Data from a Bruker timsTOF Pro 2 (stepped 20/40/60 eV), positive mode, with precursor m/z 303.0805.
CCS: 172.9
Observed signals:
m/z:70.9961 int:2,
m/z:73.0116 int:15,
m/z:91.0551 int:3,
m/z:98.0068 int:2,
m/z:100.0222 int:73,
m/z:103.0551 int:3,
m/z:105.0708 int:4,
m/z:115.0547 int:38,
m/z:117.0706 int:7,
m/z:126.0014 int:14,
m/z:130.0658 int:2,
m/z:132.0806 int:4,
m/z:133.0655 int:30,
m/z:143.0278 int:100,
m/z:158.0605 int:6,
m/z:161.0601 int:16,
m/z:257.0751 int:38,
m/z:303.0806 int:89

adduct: [M+H]+
formula: C15H14N2O3S
fragments: 257.0751 C14H13N2OS+; 143.0278 C5H7N2OS+; 133.0655 C9H9O+; 115.0547 C9H7+; 100.0222 C4H6NS+
smiles: C1(NC(=O)c2scnc2C)(C(=O)O)CCc2ccccc21
